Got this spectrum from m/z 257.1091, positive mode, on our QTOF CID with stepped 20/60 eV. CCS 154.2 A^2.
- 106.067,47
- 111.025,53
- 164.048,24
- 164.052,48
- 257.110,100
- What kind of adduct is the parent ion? [M+H-H2O]+
- neutral_monoisotopic_mass: 274.1118
- Candidate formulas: C10H18F4N2S (-1.1 ppm), C12H16F2N2O3 (-1.9 ppm), C15H15FN2O2 (+2.3 ppm); 25 CHNOPSFCl formulas within 10 ppm
- Give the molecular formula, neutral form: C15H15FN2O2
- Which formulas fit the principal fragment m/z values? 164.052 C9H7FNO+, 111.025 C6H4FO+
- What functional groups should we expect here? amide, phenol, benzene ring, pyridine, aryl fluoride
- Best-matching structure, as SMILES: O=C(CCCc1ccccn1)Nc1cc(F)ccc1O
